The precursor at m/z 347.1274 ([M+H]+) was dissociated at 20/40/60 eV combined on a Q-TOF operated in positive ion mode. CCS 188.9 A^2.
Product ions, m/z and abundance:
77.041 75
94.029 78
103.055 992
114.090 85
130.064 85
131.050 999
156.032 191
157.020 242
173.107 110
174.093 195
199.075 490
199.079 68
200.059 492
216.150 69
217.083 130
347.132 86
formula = C17H19ClN4O2
smiles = Cc1c(Cl)c(C(=O)N2CCNC(=O)CC2c2ccccc2)nn1C
